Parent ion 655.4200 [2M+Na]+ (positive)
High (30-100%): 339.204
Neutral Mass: 316.2151
Formula: C19H28N2O2
Fragments: 339.204 C19H28N2NaO2+
Instrument: Bruker timsTOF Pro 2
Collision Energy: 20/40/60 eV combined
Ccs: 253.2
